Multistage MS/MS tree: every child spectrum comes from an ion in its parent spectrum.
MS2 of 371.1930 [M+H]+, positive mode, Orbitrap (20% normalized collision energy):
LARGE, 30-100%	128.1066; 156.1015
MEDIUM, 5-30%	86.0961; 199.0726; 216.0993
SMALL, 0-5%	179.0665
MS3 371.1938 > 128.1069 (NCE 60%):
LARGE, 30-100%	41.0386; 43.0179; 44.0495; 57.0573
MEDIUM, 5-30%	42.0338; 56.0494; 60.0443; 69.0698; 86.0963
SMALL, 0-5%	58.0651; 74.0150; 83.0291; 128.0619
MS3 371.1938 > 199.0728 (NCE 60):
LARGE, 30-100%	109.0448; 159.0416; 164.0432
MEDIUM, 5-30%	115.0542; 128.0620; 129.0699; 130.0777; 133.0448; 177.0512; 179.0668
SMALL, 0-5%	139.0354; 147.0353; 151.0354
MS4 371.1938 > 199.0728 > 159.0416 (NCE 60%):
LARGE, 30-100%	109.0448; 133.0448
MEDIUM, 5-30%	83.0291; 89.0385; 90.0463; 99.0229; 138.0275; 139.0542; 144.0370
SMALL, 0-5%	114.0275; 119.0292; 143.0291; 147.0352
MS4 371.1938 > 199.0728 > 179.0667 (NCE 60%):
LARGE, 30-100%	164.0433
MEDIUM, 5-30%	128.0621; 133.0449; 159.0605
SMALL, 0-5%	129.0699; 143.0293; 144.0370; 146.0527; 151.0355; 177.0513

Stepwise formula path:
C19H26F3N2O2+ -(C12H12F3NO)-> C7H14NO+
C19H26F3N2O2+ -(C8H16N2O2)-> C11H10F3+ -(C3H4)-> C8H6F3+
C19H26F3N2O2+ -(C8H16N2O2)-> C11H10F3+ -(FH)-> C11H9F2+
Question: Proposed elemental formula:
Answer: C19H25F3N2O2
Question: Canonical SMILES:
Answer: CCC(C)C(NC(C)=O)C(=O)NC1CC(c2ccc(C(F)(F)F)cc2)C1
